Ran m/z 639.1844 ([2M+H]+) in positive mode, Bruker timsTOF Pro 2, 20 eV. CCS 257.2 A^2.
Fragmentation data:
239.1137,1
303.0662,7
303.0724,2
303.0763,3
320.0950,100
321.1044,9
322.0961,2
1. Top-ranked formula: C16H17NO4S
2. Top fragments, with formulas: 320.0950 C16H18NO4S+
